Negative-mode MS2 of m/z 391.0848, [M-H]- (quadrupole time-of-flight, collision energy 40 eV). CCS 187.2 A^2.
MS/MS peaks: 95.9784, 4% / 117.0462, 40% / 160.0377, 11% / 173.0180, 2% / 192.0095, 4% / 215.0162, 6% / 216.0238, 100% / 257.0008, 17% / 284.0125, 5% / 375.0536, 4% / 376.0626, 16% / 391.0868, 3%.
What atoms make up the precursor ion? C18H14F3N4OS-
Neutral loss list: CH3 (a methyl radical) to 376.0626
So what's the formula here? C18H15F3N4OS
How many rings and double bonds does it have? 12
Key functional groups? amide; thioether; benzene ring; pyridine; pyrazole; trifluoromethyl
Propose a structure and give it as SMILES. c1(C(=O)Nc2c(SC)cnn2-c2ccccc2)ccc(C(F)(F)F)nc1C
